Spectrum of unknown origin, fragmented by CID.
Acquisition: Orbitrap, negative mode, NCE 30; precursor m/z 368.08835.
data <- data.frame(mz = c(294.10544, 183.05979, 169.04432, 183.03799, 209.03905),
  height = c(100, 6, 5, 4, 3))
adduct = [M-H]-
formula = C16H17F2N3O3S
name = MMP-9-IN-1
smiles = C(Sc1nc(CCC)cc(=O)[nH]1)C(=O)Nc1ccc(OC(F)F)cc1
